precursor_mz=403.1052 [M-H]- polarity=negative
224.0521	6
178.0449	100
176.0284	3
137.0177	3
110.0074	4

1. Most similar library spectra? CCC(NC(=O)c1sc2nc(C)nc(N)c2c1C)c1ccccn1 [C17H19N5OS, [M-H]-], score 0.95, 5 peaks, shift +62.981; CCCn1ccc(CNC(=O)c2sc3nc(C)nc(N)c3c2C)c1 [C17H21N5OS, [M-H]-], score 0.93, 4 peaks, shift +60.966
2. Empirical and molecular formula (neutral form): C19H18F2N4O2S
3. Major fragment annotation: 178.0449 C8H8N3S-; 176.0284 C8H6N3S-
4. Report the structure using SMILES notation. FC(F)Oc1ccc(C2CC2NC(=O)c2sc3nc(C)nc(N)c3c2C)cc1
5. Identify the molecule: 4-amino-N-[(1R,2S)-2-[4-(difluoromethoxy)phenyl]cyclopropyl]-2,5-dimethylthieno[2,3-d]pyrimidine-6-carboxamide
6. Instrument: Bruker timsTOF Pro 2
7. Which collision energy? 40 eV
8. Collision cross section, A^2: 203.4
